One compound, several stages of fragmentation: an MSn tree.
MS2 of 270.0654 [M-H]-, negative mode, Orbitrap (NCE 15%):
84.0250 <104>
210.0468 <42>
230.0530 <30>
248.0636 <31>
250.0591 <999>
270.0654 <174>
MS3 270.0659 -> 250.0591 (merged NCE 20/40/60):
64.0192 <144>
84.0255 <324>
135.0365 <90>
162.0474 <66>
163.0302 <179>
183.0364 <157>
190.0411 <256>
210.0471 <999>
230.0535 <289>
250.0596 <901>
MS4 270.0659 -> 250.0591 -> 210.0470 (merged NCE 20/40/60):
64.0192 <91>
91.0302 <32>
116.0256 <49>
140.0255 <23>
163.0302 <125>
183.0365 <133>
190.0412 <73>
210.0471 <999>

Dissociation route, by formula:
C12H8F4N3- -(FH)-> C12H7F3N3- -(F2H2)-> C12H5FN3-
1. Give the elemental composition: C12H9F4N3
2. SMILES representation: Fc1ccc2ncnc(NC3CC3C(F)(F)F)c2c1
